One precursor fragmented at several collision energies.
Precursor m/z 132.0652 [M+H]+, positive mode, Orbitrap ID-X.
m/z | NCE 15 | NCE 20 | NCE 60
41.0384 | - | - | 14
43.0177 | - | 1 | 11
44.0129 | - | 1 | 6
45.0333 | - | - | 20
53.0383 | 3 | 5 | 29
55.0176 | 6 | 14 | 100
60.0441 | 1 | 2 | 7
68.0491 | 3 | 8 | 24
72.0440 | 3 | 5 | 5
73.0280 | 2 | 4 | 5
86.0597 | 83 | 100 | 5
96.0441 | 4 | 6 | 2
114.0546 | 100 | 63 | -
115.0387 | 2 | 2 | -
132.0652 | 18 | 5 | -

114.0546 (C5H8NO2+) rules the low-energy spectrum, and 55.0176 (C3H3O+) rules the high-energy one.
From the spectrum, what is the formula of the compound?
C5H9NO3
Natural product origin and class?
Amino acids and Peptides / Small peptides / Aminoacids
Q: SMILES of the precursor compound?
NCC(=O)CCC(=O)O
Identified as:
5-Aminolevulinic acid
Source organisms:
Phaseolus vulgaris, Homo sapiens, Escherichia coli
